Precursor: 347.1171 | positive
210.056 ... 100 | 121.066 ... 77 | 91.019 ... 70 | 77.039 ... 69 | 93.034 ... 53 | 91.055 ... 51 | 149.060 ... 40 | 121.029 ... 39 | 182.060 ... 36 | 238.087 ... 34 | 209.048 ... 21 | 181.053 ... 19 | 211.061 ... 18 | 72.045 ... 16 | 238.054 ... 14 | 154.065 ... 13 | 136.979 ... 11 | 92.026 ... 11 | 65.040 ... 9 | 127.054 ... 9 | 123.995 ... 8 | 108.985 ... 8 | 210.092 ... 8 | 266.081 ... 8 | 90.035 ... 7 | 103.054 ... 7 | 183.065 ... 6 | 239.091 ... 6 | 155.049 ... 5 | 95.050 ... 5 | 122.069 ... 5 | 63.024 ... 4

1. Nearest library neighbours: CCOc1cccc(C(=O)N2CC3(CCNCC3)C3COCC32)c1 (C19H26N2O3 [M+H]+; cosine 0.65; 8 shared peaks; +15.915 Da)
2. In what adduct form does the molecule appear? [M+H]+
3. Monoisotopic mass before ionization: 346.1084
4. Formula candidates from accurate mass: C11H21F2N2O6P (-2.0 ppm), C9H24ClN6O2PS (-2.7 ppm), C18H19ClN2O3 (+4.1 ppm), C22H19O2P (-7.1 ppm); 89 CHNOPSFCl formulas within 10 ppm
5. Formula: C18H19ClN2O3
6. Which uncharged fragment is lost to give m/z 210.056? C5H12ClNO
7. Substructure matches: amide; benzene ring; aryl chloride
8. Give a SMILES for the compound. CCOc1cccc(C(=O)Nc2cc(C(=O)N(C)C)ccc2Cl)c1
9. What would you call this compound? 4-chloro-3-(3-ethoxybenzamido)-N,N-dimethylbenzamide
10. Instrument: Bruker timsTOF Pro 2
11. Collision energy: 60 eV
12. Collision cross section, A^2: 190.9
